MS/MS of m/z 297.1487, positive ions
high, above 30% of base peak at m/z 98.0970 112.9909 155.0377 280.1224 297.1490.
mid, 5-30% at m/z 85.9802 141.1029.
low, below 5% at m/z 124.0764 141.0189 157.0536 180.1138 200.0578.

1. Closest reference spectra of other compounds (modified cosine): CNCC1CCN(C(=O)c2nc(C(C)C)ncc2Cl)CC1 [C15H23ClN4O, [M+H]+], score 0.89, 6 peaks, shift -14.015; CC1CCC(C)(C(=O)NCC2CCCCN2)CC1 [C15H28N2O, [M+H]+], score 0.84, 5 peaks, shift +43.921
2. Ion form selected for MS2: [M+H]+
3. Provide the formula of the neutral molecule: C14H21ClN4O
4. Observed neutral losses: H3N (ammonia) to 280.1224
5. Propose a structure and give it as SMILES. n1cc(Cl)c(C(=O)N2CCC(CN)CC2)nc1C(C)C
6. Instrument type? Bruker timsTOF Pro 2
7. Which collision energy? stepped 20/40/60 eV
8. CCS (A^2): 165.3
